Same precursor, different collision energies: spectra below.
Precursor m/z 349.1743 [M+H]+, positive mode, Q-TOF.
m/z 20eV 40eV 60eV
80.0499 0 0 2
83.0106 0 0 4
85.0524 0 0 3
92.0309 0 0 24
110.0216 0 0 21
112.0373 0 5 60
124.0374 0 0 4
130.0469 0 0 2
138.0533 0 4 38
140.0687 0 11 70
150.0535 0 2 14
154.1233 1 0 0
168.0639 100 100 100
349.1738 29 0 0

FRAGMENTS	168.0639 C6H9F3NO+; 150.0535 C6H7F3N+; 140.0687 C5H9F3N+; 138.0533 C5H7F3N+; 112.0373 C3H5F3N+; 110.0216 C3H3F3N+; 92.0309 C3H4F2N+
FORMULA	C16H23F3N2O3
SMILES	O=C(NC1C2CCOC2C12CCC2)C1COCCN1CC(F)(F)F
